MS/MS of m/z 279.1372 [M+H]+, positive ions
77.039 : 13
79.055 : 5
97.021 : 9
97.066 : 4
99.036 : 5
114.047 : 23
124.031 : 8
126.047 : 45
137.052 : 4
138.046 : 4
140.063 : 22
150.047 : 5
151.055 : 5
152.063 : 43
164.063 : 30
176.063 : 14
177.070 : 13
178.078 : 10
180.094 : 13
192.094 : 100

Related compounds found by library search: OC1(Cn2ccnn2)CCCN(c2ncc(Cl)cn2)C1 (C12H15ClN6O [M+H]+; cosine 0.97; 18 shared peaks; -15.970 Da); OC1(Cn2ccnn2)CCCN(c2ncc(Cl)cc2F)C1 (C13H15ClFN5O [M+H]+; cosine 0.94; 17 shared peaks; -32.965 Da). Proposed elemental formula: C12H15FN6O. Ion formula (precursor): C12H16FN6O+. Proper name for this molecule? 1-(5-fluoropyrimidin-2-yl)-3-[(1H-1,2,3-triazol-1-yl)methyl]piperidin-3-ol. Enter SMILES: OC1(Cn2ccnn2)CCCN(c2ncc(F)cn2)C1. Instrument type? Bruker timsTOF Pro 2. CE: 40 eV. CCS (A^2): 154.3.
